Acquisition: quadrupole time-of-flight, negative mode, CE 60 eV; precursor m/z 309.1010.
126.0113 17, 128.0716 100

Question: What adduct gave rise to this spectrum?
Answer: [M-H]-
Question: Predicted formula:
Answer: C15H19ClN2O3
Question: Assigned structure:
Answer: CC1(C(=O)O)CCCN1CCC(=O)Nc1ccc(Cl)cc1
Question: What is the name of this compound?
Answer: 1-{2-[(4-chlorophenyl)carbamoyl]ethyl}-2-methylpyrrolidine-2-carboxylic acid
